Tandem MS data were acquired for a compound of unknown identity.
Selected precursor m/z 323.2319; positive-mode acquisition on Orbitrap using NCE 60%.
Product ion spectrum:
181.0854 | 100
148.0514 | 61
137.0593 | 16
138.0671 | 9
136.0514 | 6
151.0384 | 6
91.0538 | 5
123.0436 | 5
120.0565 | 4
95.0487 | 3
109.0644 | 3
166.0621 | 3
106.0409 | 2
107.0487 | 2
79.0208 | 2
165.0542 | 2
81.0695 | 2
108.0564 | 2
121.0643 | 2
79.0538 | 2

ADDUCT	[M+H]+
FORMULA	C18H30N2O3
SMILES	CCC(C)N1CCN(Cc2cc(OC)c(OC)c(OC)c2)CC1
